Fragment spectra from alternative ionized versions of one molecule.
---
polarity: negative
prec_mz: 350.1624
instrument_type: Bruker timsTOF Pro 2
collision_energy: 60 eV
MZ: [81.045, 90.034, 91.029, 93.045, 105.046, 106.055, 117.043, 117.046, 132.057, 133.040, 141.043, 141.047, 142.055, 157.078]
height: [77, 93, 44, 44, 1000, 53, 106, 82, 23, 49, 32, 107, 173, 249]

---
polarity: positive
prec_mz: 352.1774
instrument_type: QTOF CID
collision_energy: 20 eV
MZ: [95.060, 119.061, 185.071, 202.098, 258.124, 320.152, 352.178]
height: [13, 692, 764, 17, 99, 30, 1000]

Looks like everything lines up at 351.1697 from 350.1624 as [M-H]-, 351.1701 from 352.1774 as [M+H]+ neutral.
Question: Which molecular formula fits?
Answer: C19H21N5O2
Question: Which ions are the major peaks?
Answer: from the [M+H]+ precursor, 320.152 C18H18N5O+, 258.124 C14H16N3O2+, 185.071 C11H9N2O+, 119.061 C7H7N2+
Question: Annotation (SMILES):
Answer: COC1CC(c2ncc[nH]2)N(C(=O)c2ccc(-n3ccc(C)n3)cc2)C1
